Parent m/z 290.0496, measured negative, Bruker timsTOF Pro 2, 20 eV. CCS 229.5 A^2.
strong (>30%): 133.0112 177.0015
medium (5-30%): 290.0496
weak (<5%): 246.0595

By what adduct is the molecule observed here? [M-H]-. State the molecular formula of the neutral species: C14H13NO4S. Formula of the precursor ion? C14H12NO4S-. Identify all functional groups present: carboxylic acid, amide, benzene ring, morpholine, thiophene. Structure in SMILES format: O=C(O)C1COCCN1C(=O)c1cc2ccccc2s1. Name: 4-(1-benzothiophene-2-carbonyl)morpholine-3-carboxylic acid.
